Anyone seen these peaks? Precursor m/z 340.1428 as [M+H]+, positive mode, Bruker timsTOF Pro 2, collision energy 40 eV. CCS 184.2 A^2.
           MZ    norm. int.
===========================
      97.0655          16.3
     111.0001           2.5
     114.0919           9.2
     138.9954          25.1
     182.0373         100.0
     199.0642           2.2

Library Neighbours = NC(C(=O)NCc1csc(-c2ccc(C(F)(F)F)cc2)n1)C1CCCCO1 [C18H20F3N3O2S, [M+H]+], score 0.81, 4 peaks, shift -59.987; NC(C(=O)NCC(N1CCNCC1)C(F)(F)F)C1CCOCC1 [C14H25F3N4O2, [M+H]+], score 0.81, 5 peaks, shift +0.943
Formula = C16H22ClN3O3
Fragments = 182.0373 C9H9ClNO+; 138.9954 C7H4ClO+; 114.0919 C6H12NO+; 97.0655 C6H9O+
Smiles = C(CNC(=O)c1ccc(Cl)cc1)NC(=O)C(N)C1CCOCC1
